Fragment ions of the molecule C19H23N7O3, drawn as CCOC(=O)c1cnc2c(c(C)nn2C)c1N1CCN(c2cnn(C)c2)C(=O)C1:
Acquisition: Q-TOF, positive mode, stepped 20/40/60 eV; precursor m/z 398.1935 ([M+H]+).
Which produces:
- strong: 398.1947 [C19H24N7O3+]
- medium: 108.0558 [C5H6N3+] / 110.0716 [C5H8N3+] / 147.0781 / 163.0983 [C8H11N4+] / 175.0981 [C9H11N4+] / 189.1139 [C10H13N4+] / 199.0981 [C11H11N4+] / 203.0930 [C10H11N4O+] / 215.0932 [C11H11N4O+] / 324.1571 [C16H18N7O+] / 326.1727 [C16H20N7O+] / 352.1524 [C17H18N7O2+] / 370.1737
- weak: 124.0874 [C6H10N3+] / 146.0719 [C8H8N3+] / 148.0876 [C8H10N3+] / 164.0822 [C8H10N3O+] / 187.0981 [C10H11N4+] / 201.0780 [C10H9N4O+]
Ion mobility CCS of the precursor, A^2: 198.5
